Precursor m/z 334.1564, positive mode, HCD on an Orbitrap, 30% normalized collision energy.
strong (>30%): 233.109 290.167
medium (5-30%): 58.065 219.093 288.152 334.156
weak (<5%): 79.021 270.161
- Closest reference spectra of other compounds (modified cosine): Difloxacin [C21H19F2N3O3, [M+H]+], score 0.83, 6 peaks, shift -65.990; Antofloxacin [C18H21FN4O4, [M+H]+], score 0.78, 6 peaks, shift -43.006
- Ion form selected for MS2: [M+H]+
- what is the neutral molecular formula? C17H20FN3O3
- Give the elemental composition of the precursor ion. C17H21FN3O3+
- Which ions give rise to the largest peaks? 290.167 C16H21FN3O+, 233.109 C13H14FN2O+, 219.093 C12H12FN2O+
- What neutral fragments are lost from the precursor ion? CO2 (carbon dioxide) to 290.167
- Molecular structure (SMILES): c1(F)cc2c(=O)c(C(=O)O)cn(CC)c2cc1N1CCN(C)CC1
- Substance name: Pefloxacin
